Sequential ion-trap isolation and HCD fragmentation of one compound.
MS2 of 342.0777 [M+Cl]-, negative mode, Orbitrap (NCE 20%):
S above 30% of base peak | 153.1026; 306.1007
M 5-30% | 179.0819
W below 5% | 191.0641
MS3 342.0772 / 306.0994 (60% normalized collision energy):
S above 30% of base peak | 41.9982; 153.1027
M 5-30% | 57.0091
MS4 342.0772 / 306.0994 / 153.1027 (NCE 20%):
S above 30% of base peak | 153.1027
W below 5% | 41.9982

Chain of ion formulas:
C15H18Cl2N3O2-, minus ClH gives C15H17ClN3O2-, minus C7H4ClNO gives C8H13N2O-
From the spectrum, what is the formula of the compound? C15H18ClN3O2. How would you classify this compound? Benzene and substituted derivatives / N-phenylureas. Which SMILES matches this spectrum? O=C(NNC(=O)C1C2CCCCC21)Nc1ccc(Cl)cc1.
